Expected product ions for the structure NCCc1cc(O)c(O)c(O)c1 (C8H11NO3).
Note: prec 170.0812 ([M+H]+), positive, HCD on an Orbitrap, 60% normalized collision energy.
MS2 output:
43.0176:4 51.0227:3 53.0383:9 55.0176:8 68.9967:11 77.0382:13[C6H5+] 79.0538:75[C6H7+] 89.0381:9[C7H5+] 95.0487:69[C6H7O+] 107.0487:100[C7H7O+] 135.0436:15[C8H7O2+] 153.0542:4[C8H9O3+]
